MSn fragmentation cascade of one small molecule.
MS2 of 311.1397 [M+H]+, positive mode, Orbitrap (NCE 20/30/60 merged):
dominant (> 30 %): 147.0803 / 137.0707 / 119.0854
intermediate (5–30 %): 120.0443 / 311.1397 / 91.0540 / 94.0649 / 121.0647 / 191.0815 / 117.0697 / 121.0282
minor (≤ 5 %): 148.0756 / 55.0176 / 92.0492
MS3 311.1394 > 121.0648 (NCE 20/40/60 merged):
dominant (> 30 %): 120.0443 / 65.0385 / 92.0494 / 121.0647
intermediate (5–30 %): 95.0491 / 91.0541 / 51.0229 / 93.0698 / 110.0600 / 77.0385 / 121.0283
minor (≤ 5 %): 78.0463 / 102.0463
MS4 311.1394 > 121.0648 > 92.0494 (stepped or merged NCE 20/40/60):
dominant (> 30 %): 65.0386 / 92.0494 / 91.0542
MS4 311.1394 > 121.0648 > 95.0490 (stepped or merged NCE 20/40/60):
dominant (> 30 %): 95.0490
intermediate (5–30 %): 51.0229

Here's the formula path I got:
C18H19N2O3+ -(C10H10N2O2)-> C8H9O+ -(C2H2)-> C6H7O+
formula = C18H18N2O3
smiles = Cc1ccc2c(c1)CCC(C(=O)Nc1ccc(C(N)=O)cc1)O2
